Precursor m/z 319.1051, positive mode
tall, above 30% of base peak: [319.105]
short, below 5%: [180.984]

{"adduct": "[M+H]+", "formula": "C17H13F3N2O", "instrument": "Orbitrap ID-X", "collision_energy": "NCE 20"}
